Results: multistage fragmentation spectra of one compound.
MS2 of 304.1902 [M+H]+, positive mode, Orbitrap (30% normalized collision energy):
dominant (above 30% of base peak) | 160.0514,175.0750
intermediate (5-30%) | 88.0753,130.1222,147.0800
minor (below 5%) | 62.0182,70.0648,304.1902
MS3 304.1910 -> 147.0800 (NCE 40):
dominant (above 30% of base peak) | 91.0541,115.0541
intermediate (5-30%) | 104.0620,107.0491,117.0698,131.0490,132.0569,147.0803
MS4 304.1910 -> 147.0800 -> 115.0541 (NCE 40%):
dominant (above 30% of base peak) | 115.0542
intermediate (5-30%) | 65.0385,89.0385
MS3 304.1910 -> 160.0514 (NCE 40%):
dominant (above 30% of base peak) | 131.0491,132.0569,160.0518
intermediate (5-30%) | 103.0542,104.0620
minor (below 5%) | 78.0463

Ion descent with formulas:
C18H26NO3+ -(C8H15NO2)-> C10H11O+ -(CH4O)-> C9H7+
C18H26NO3+ -(C8H18NO)-> C10H8O2+
formula	C18H25NO3
smiles	COc1ccc(C2CC2C(=O)N2CCC(C)OC(C)C2)cc1
